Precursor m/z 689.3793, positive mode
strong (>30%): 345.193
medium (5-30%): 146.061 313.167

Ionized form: [2M+H]+. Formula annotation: C18H24N4O3. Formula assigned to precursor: C36H49N8O6+. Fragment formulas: 345.193 C18H25N4O3+; 313.167 C17H21N4O2+; 146.061 C9H8NO+. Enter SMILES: COCCN1C(=O)NC2CN(Cc3ccc(OC)c(C#N)c3)CCC21. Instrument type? Bruker timsTOF Pro 2. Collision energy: 40 eV. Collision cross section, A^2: 249.1.
